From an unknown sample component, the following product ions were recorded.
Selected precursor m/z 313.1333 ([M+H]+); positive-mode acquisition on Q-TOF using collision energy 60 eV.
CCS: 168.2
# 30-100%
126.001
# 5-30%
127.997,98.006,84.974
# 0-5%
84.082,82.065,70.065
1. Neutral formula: C13H20N4O3S
2. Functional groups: amide; tertiary amine; morpholine
3. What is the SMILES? Cc1nscc1C(=O)N1CCOC(CN(C)CC(N)=O)C1
